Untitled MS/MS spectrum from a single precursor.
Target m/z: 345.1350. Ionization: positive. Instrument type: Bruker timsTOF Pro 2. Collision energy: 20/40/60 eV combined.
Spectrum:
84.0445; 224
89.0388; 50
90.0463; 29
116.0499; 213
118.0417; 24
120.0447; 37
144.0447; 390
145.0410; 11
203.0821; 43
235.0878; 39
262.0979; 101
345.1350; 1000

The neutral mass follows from [M+H]+ as 345.1350 - 1.0073 = 344.1277 Da.
Accurate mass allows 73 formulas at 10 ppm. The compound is C20H16N4O2 (+1.2 ppm, 15 rings plus double bonds).
Sub-formulas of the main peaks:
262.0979 C16H12N3O+, loss of C4H5NO
235.0878 C15H11N2O+, loss of C5H6N2O
144.0447 C9H6NO+, loss of C11H11N3O
120.0447 C7H6NO+, loss of C13H11N3O
116.0499 C8H6N+, loss of C12H11N3O2
89.0388 C7H5+, loss of C13H12N4O2
All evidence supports C20H16N4O2 with the connectivity Cc1cc(=O)[nH]c(-c2ccc(NC(=O)c3cccc(CC#N)c3)cc2)n1.
